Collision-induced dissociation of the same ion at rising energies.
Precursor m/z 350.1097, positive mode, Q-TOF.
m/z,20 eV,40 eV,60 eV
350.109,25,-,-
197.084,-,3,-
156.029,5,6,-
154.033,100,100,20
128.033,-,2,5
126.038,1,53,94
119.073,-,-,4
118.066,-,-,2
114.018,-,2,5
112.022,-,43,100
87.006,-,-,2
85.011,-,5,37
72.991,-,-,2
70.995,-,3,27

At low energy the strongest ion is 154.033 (C7H8NOS+), but at high energy 112.022 (C5H6NS+) outgrows it.
Question: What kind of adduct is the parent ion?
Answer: [M+H]+
Question: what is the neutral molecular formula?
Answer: C17H20ClN3OS
Question: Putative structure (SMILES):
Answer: Cc1nc(CCC(=O)N2CCN(c3ccc(Cl)cc3)CC2)cs1
Question: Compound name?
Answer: 1-[4-(4-chlorophenyl)piperazin-1-yl]-3-(2-methyl-1,3-thiazol-4-yl)propan-1-one
